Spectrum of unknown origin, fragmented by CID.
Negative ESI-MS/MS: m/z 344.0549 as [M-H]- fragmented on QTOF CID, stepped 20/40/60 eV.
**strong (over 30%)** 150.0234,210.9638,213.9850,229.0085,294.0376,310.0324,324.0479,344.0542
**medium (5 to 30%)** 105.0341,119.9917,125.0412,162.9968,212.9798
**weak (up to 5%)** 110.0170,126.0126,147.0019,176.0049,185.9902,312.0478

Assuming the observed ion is [M-H]-, M is 344.0549 + 1.0073 = 345.0622 Da.
Entry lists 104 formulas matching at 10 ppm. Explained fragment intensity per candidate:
C13H16FN3O3S2 +1.3 ppm, 96%
C12H18ClF2NO4S +2.5 ppm, 87%
C11H18F2NO5PS +3.0 ppm, 88%
The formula C13H16FN3O3S2 best accounts for the observed fragments, at +1.3 ppm and RDBE 7.
The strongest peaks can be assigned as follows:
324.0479 C13H14N3O3S2-, loss of hydrogen fluoride (FH)
312.0478 C12H14N3O3S2-, loss of CHF
310.0324 C12H12N3O3S2-, loss of CH3F
294.0376 C12H12N3O2S2-, loss of CH3FO
125.0412 C7H6FO-, loss of C6H9N3O2S2
105.0341 C7H5O-, loss of C6H10FN3O2S2
Substructures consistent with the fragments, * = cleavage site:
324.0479 *c1cc(OC)ccc1S(=O)(=O)Nc1nnc(C(C)(C)C)s1
294.0376 *c1ccc(S(=O)(=O)Nc2nnc(C(C)(C)C)s2)c(*)c1
125.0412 *c1ccc(OC)cc1F
105.0341 *c1ccc(OC)cc1*
The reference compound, c1(F)cc(OC)ccc1S(=O)(=O)Nc1nnc(C(C)(C)C)s1, has the formula C13H16FN3O3S2.
